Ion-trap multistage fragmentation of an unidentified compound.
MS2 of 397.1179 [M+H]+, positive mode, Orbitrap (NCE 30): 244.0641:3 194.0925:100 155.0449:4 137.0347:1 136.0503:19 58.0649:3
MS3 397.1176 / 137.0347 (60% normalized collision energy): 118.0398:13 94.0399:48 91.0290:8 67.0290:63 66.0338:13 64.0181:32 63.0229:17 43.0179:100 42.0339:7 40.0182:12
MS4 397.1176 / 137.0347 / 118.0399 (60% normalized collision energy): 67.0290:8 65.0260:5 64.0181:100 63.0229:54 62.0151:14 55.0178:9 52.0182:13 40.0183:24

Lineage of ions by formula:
C19H18ClN6O2+, minus C13H13ClN4 gives C6H5N2O2+
- what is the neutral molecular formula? C19H17ClN6O2
- Putative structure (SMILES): CC(=O)c1cc(C(=O)NC(C)Cn2ccc(-c3ccc(C#N)c(Cl)c3)n2)[nH]n1
